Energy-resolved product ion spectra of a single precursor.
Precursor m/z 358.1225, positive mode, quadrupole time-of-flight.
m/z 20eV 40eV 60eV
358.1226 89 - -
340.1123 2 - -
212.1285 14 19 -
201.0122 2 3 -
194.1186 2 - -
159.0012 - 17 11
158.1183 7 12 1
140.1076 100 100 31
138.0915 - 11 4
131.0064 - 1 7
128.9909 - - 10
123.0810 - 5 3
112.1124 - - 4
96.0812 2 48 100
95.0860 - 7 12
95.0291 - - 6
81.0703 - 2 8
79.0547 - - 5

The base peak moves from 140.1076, C8H14NO+, at the lowest energy to 96.0812, C6H10N+, at the highest.
Adduct	[M+H]+
Fragments	212.1285 C11H18NO3+, 159.0012 C7H5ClFO+, 158.1183 C8H16NO2+, 140.1076 C8H14NO+, 138.0915 C8H12NO+, 128.9909 C6H3ClF+, 96.0812 C6H10N+, 95.0860 C7H11+
Formula	C17H21ClFNO4
Smiles	O=C(O)CCC1CCCN(C(=O)CCOc2ccc(F)cc2Cl)C1
